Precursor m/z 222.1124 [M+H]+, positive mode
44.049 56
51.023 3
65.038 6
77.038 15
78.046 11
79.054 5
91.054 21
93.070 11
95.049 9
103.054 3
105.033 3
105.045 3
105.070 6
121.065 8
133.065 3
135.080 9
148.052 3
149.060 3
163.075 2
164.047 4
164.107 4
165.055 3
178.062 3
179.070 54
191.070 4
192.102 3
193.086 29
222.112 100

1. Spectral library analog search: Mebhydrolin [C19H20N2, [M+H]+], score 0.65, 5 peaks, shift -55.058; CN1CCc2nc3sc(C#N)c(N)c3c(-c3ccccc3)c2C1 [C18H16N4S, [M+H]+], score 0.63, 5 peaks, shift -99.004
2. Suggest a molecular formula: C12H15NO3
3. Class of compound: Tetrahydroisoquinolines
4. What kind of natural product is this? Alkaloids; Tyrosine alkaloids; Amarylidaceae alkaloids
5. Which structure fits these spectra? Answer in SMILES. N1(C)CCc2cc3c(c(OC)c2C1)OCO3
6. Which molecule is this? Hydrocotarnine
7. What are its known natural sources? Corydalis ophiocarpa, Corydalis ochotensis, Corydalis heterocarpa
8. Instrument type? Orbitrap ID-X, MSn scans merged into one pseudo-MS2
9. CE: NCE 20/30/40/45/60 merged
